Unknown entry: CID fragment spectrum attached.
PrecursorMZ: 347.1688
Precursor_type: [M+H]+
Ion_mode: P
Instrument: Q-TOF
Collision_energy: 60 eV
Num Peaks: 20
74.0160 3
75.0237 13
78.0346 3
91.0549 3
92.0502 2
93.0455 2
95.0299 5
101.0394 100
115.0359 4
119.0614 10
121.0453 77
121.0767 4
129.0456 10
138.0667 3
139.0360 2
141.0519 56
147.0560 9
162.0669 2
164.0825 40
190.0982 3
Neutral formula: C18H20F2N4O. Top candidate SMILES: CC(c1ccc(F)cc1F)N1CCN(c2cc(C(N)=O)ccn2)CC1.
